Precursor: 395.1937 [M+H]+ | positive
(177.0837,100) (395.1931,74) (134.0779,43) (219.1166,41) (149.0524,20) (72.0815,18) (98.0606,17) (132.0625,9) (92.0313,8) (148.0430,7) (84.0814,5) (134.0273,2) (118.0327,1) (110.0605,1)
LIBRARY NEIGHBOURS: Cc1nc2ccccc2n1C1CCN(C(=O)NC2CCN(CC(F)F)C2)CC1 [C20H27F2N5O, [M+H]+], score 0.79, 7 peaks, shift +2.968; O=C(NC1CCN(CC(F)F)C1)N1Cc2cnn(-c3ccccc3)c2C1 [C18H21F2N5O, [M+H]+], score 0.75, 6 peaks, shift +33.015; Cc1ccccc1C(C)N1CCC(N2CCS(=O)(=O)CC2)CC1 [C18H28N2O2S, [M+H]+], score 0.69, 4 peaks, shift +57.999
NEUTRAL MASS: 394.1850
FORMULA: C16H28F2N4O3S
DIAGNOSTIC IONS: 84.0814 = tetrahydropyridinium (piperidine type)
RDBE: 4
SMILES: O=C(NC1CCN(CC(F)F)C1)N1CCC(S(=O)(=O)N2CCCC2)CC1
NAME: N-[1-(2,2-difluoroethyl)pyrrolidin-3-yl]-4-(pyrrolidine-1-sulfonyl)piperidine-1-carboxamide
INSTRUMENT: Bruker timsTOF Pro 2
COLLISION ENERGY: 20/40/60 eV combined
